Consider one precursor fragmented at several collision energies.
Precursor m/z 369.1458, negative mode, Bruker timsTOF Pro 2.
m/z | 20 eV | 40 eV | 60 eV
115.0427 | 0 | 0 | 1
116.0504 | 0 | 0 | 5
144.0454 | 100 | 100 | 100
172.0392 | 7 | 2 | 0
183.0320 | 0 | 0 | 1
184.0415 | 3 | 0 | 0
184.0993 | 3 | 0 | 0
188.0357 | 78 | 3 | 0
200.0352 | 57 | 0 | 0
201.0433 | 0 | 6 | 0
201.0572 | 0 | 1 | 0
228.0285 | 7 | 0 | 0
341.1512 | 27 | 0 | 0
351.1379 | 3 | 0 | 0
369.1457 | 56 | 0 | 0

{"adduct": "[M-H]-", "fragments": "341.1512 C19H21N2O4-; 200.0352 C11H6NO3-; 188.0357 C10H6NO3-; 144.0454 C9H6NO-", "formula": "C20H22N2O5", "smiles": "O=C(OCC(=O)N1CCOC2CCCCC21)c1cc2ccccc2c(=O)[nH]1"}
